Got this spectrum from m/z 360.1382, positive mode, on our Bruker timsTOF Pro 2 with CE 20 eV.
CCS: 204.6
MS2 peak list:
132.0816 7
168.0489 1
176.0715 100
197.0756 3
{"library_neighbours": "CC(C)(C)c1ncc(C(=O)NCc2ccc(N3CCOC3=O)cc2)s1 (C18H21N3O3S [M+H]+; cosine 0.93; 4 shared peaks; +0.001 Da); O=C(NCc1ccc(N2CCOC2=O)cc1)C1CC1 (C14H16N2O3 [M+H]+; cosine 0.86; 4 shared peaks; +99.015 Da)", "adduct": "[M+H]+", "formula": "C18H21N3O3S", "fragments": "197.0756 C9H13N2OS+, 176.0715 C10H10NO2+, 132.0816 C9H10N+", "rdbe": "10", "name": "2-(2-methylpropyl)-N-{[4-(2-oxo-1,3-oxazolidin-3-yl)phenyl]methyl}-1,3-thiazole-4-carboxamide", "smiles": "CC(C)Cc1nc(C(=O)NCc2ccc(N3CCOC3=O)cc2)cs1"}
